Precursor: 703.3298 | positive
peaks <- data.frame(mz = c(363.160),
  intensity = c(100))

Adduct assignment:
[2M+Na]+
Calc. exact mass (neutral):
340.1699
Which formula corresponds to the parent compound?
C19H21FN4O
From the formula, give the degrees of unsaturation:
11
MS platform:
Bruker timsTOF Pro 2
Which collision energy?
40 eV
Collision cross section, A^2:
239.7
